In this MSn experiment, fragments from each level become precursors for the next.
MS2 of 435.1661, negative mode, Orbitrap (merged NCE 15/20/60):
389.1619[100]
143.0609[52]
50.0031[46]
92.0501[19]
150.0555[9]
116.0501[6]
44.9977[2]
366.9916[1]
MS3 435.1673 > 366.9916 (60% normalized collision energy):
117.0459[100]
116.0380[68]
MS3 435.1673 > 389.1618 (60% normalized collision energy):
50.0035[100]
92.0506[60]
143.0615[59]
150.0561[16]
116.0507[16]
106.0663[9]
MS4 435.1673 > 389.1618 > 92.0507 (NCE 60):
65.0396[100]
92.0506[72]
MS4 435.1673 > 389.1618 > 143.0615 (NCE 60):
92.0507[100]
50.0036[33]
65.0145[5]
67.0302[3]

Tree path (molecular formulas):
C23H23N4O5- -(CH2O2)-> C22H21N4O3- -(C13H14N2O3)-> C9H7N2-
So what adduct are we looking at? [M+HCOO]-. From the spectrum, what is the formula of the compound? C22H22N4O3. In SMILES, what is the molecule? Cc1c(NC(=O)c2cnn(-c3ccccc3)c2)cccc1C(=O)N1CCOCC1.
